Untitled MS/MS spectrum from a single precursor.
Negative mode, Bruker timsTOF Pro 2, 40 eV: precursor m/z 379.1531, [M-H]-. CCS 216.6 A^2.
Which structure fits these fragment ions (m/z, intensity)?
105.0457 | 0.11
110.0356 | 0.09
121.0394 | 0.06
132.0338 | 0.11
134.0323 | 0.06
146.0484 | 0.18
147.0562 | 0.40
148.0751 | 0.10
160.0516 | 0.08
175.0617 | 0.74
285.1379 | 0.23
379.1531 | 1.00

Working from [M-H]-: M = 379.1531 + 1.0073 = 380.1604 Da.
Accurate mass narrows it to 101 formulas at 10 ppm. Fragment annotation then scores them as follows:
C14H23F3N6OS -0.6 ppm, 100%
C16H21FN6O4 -1.2 ppm, 100%
C10H22FN10O3P +1.5 ppm, 100%
C19H20N6O3 +1.8 ppm, 100%
C17H25N4O4P -2.5 ppm, 100%
Fragment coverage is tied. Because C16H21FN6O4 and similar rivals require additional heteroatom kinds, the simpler C19H20N6O3 is chosen (+1.8 ppm; RDBE 13).
Sub-formulas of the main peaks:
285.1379 C15H17N4O2-, loss of C4H2N2O
175.0617 C8H7N4O-, loss of C11H12N2O2
160.0516 C8H6N3O-, loss of C11H13N3O2
148.0751 C9H10NO-, loss of C10H9N5O2
147.0562 C8H7N2O-, loss of C11H12N4O2
121.0394 C6H5N2O-, loss of C13H14N4O2
105.0457 C6H5N2-, loss of C13H14N4O3
Fragments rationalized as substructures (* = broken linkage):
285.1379 *n1ncc(C(=O)NCc2ccc(OCC3CC3)nc2)c1C
175.0617 *c1cnn(-c2ccc(=O)[nH]n2)c1C
148.0751 *c1ccc(OCC2CC2)nc1
121.0394 *NCc1ccc(O*)nc1
We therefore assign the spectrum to Cc1c(C(=O)NCc2ccc(OCC3CC3)nc2)cnn1-c1ccc(=O)[nH]n1, a compound of formula C19H20N6O3.
